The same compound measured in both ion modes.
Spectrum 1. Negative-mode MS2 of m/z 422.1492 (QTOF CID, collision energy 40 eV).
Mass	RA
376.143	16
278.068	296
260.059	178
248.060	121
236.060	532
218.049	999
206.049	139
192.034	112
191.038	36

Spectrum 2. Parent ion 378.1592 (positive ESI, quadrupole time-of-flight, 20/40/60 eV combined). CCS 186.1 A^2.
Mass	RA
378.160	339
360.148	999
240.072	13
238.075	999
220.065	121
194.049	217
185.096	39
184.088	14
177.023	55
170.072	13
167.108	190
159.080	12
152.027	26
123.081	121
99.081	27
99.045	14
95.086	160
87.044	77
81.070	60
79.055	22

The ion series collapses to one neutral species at 377.1510 from 422.1492 as [M+HCOO]-; 377.1519 from 378.1592 as [M+H]+.
Neutral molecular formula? C19H24ClN3O3. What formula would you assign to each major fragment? from the [M+H]+ precursor, 360.148 C19H23ClN3O2+, 238.075 C11H13ClN3O+, 220.065 C11H11ClN3+, 194.049 C9H9ClN3+, 95.086 C7H11+. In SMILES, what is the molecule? O=C(CC1(O)CCCCC1)Nc1cc(-c2ccc(Cl)cc2)nn1CCO.
